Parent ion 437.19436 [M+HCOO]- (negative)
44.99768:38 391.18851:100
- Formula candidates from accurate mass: C21H24N6O2 (+0.2 ppm), C23H27F3O2 (-0.4 ppm), C14H29F4N4O2P (-0.7 ppm); 43 CHNOPSFCl formulas within 5 ppm
- Formula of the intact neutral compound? C21H24N6O2
- Which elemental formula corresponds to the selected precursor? C22H25N6O4-
- Output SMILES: Cc1ccc(N2CCCC(NC(=O)c3ccc(-n4c(C)c[nH]c4=O)cc3)C2)nn1
- Which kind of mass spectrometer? Orbitrap ID-X
- Energy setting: NCE 15
